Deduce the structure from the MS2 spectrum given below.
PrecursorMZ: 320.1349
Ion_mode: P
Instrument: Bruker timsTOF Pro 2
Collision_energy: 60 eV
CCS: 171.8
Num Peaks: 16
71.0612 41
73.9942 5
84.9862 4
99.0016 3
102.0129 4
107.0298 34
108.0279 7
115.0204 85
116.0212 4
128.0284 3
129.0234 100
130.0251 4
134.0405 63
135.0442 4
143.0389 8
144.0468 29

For [M+H]+ the neutral molecule weighs 320.1349 - 1.0073 = 319.1276.
Searched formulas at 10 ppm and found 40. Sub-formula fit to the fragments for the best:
C12H19F2N5OS -0.7 ppm, 98%
C15H18FN5S +2.9 ppm, 98%
C13H20F2N3O2P +4.7 ppm, 92%
C12H22FN5S2 -7.7 ppm, 82%
C10H21N7OS2 +8.5 ppm, 71%
Equal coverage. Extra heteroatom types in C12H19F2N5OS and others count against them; C15H18FN5S stands (+2.9 ppm, RDBE 9).
Peak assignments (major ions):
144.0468 C4H8N4S+, loss of C11H11FN
143.0389 C4H7N4S+, loss of C11H12FN
134.0405 C8H5FN+, loss of C7H14N4S
107.0298 C7H4F+, loss of C8H15N5S
Proposed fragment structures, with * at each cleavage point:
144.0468 *Sc1nnc(N(C)C)n1*
143.0389 *Sc1nnc(N(C)C)n1*
134.0405 *Cc1cc(C#N)ccc1F
107.0298 *Cc1cc(*)ccc1F
The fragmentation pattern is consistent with CC(C)n1c(SCc2cc(C#N)ccc2F)nnc1N(C)C, formula C15H18FN5S.
